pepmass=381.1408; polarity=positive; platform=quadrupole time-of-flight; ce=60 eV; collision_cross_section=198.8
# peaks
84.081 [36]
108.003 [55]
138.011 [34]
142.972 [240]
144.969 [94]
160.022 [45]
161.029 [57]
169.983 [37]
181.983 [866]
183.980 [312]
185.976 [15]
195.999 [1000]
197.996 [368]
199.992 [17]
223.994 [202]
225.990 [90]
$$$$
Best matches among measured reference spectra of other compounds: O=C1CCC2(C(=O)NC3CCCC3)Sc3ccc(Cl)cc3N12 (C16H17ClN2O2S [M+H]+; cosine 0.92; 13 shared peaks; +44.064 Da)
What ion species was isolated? [M+H]+
Which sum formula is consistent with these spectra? C19H25ClN2O2S
Give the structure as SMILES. C(=O)(CCc1nc2cc(Cl)ccc2s1)N1CCC(OCC(C)C)CC1
Name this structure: 3-(5-chloro-1,3-benzothiazol-2-yl)-1-[4-(2-methylpropoxy)piperidin-1-yl]propan-1-one
